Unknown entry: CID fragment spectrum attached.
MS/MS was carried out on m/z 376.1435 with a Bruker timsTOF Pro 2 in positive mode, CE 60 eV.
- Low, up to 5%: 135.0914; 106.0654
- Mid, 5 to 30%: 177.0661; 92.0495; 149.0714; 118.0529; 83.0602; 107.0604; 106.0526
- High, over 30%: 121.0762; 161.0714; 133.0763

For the [M+H]+ case the neutral comes to 376.1435 - 1.0073 = 375.1362 Da.
Taking C17H21N5O3S from the 98 candidates at 10 ppm (-0.8 ppm error, RDBE 10).
How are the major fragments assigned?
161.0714 C9H9N2O+, loss of C8H13N3O2S
149.0714 C8H9N2O+, loss of C9H13N3O2S
133.0763 C8H9N2+, loss of C9H13N3O3S
121.0762 C7H9N2+, loss of C10H13N3O3S
118.0529 C7H6N2+, loss of C10H16N3O3S
107.0604 C6H7N2+, loss of C11H15N3O3S
106.0526 C6H6N2+, loss of C11H16N3O3S
92.0495 C6H6N+, loss of C11H16N4O3S
83.0602 C4H7N2+, loss of C13H15N3O3S
For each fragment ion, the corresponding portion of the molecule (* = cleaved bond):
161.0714 *c1ccc2c(c1)n(C)c(=O)n2C
133.0763 *CC1CCn2ccnc2C1
121.0762 *C1CCn2ccnc2C1
107.0604 *CCn1ccnc1C*
Pretty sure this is Cn1c(=O)n(C)c2cc(S(=O)(=O)NCC3CCn4ccnc4C3)ccc21 - formula checks out as C17H21N5O3S.
Note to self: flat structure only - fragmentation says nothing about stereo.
